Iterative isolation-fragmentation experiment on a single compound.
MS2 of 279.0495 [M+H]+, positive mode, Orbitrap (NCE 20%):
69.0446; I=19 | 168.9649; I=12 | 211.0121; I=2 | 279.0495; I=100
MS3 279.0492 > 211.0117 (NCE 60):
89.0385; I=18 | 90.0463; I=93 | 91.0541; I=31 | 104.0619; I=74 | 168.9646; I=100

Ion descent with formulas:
C13H16BrN2+ -(C3H4N2)-> C10H12Br+
1. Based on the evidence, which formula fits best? C13H15BrN2
2. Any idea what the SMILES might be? Brc1ccc(CCCCn2ccnc2)cc1
3. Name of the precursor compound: Heme Oxygenase-1-IN-1
